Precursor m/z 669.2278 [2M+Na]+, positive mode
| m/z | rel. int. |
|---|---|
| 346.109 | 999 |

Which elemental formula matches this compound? C16H21NO4S. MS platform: Bruker timsTOF Pro 2. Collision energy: 20/40/60 eV combined. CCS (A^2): 254.2.
